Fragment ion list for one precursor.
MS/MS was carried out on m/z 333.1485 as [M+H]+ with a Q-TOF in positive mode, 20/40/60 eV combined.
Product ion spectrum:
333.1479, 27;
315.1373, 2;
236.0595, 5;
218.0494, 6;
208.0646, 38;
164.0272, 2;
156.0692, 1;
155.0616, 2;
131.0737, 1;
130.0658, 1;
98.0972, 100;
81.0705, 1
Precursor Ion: C17H22ClN4O+
Fragments: 236.0595 C11H11ClN3O+; 218.0494 C11H9ClN3+; 208.0646 C10H11ClN3+; 98.0972 C6H12N+
Formula: C17H21ClN4O
Smiles: C1CCCNC(C(=O)Nc2cc(C)n(-c3cccc(Cl)c3)n2)C1
